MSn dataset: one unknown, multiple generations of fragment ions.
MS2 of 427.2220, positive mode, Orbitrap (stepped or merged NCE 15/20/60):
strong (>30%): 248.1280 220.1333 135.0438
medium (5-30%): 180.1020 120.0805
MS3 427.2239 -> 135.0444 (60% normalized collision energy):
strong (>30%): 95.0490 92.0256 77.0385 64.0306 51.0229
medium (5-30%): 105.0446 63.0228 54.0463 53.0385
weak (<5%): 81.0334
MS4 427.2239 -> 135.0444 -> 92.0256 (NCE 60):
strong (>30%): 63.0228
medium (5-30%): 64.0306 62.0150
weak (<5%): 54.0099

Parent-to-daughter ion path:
C24H31N2O5+ -(C16H24N2O3)-> C8H7O2+ -(C2H3O)-> C6H4O+
1. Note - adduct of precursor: [M+H]+
2. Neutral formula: C24H30N2O5
3. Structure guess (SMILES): COC(=O)C(Cc1ccccc1)NC(=O)C(CC(C)C)NC(=O)c1ccc(OC)cc1
